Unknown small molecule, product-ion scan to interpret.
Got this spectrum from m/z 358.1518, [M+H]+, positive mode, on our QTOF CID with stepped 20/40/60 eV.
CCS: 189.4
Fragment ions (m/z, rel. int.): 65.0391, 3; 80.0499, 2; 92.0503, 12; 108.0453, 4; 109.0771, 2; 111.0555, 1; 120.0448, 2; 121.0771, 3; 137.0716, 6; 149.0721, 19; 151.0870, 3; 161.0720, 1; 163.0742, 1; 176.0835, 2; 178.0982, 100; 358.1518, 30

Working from [M+H]+: M = 358.1518 - 1.0073 = 357.1445 Da.
Formula: C17H19N5O4, +2.3 ppm, RDBE 11 (one of 64 candidates at 10 ppm).
Fragments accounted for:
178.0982 C9H12N3O+, loss of C8H8N2O3
151.0870 C8H11N2O+, loss of C9H9N3O3
149.0721 C8H9N2O+, loss of C9H11N3O3
137.0716 C7H9N2O+, loss of C10H11N3O3
121.0771 C7H9N2+, loss of C10H11N3O4
108.0453 C6H6NO+, loss of C11H14N4O3
Substructures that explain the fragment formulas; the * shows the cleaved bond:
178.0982 *CN1CCc2c(ncn(C)c2=O)C1
151.0870 *CCc1c(C*)ncn(C)c1=O
149.0721 *CCc1c(C*)ncn(C)c1=O
108.0453 *c1ccc([N+](*)=O)cc1
The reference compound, O=c1c2c(ncn1C)CN(CC(=O)N(C)c1ccc([N+](=O)[O-])cc1)CC2, has the formula C17H19N5O4.
